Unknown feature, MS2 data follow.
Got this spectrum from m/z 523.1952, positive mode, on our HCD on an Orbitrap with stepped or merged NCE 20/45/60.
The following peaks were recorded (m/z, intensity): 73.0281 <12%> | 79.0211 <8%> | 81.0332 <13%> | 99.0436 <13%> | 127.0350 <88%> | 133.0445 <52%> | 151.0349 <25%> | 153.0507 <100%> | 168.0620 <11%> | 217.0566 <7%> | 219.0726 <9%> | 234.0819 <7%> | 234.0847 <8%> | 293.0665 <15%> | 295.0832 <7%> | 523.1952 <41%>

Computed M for [M+H]+: 523.1952 - 1.0073 = 522.1879
Taking C23H28F2N6O4S from the 214 candidates at 5 ppm (+3.5 ppm error, RDBE 12).
Consistent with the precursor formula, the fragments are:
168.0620 C9H8F2N+, loss of C14H21N5O4S
153.0507 C9H7F2+, loss of C14H22N6O4S
151.0349 C9H5F2+, loss of C14H24N6O4S
133.0445 C9H6F+, loss of C14H23FN6O4S
127.0350 C7H5F2+, loss of C16H24N6O4S
99.0436 C5H7O2+, loss of C18H22F2N6O2S
81.0332 C5H5O+, loss of C18H24F2N6O3S
73.0281 C3H5O2+, loss of C20H24F2N6O2S
Each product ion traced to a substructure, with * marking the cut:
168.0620 *NC1CC1c1ccc(F)c(F)c1
153.0507 *C1CC1c1ccc(F)c(F)c1
151.0349 *C1CC1c1ccc(F)c(F)c1
127.0350 *C(*)c1ccc(F)c(F)c1
Conclusion: Ticagrelor, C23H28F2N6O4S, CCCSc1nc(NC2CC2c2ccc(F)c(F)c2)c2nnn(C3CC(OCCO)C(O)C3O)c2n1.
Structural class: Organoheterocyclic compounds / Triazolopyrimidines
